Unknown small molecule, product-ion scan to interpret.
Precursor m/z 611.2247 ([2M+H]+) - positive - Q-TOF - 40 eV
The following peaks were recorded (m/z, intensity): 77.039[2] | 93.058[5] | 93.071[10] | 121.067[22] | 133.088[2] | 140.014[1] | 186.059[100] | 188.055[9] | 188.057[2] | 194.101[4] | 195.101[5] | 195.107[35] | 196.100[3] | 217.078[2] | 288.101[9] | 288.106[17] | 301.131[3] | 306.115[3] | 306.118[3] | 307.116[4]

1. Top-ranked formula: C16H19NO3S
2. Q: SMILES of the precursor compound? CCS(=O)(=O)c1ccc(NCc2ccccc2CO)cc1
